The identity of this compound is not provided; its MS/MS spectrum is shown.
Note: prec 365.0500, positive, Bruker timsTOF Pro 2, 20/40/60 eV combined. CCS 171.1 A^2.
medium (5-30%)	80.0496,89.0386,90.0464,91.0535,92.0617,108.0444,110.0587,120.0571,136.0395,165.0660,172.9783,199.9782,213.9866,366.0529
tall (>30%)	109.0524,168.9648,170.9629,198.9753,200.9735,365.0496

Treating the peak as [M+H]+ leaves a neutral of 365.0500 - 1.0073 = 364.0427 Da.
The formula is C16H17BrN2O3 (+1.3 ppm, RDBE 9).
Subformula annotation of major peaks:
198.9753 C8H8BrO+, loss of C8H10N2O2
168.9648 C7H6Br+, loss of C9H12N2O3
109.0524 C6H7NO+, loss of C10H11BrNO2
92.0617 C7H8+, loss of C9H10BrN2O3
90.0464 C7H6+, loss of C9H12BrN2O3
Cleavage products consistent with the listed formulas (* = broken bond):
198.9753 *Cc1cc(Br)ccc1OC
168.9648 *Cc1cc(Br)ccc1*
109.0524 *c1ccn(C)c(=O)c1
The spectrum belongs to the C16H17BrN2O3 compound O=c1cc(C(=O)N(C)Cc2cc(Br)ccc2OC)ccn1C.
